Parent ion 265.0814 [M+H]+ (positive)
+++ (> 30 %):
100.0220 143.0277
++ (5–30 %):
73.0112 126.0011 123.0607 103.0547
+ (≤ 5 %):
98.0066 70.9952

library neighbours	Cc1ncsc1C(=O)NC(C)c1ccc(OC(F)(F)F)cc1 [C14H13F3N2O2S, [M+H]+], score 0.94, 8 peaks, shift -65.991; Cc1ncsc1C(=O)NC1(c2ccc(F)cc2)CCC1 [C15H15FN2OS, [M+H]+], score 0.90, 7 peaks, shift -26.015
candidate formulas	C13H13FN2OS (+3.3 ppm), C11H15F2O3P (+5.4 ppm), C9H13FN2O6 (-6.2 ppm); 32 CHNOPSFCl formulas within 10 ppm
formula	C13H13FN2OS
smiles	Cc1ncsc1C(=O)NC(C)c1ccc(F)cc1
name	N-[1-(4-fluorophenyl)ethyl]-4-methyl-1,3-thiazole-5-carboxamide
instrument	Bruker timsTOF Pro 2
collision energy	40 eV
ccs	165.9
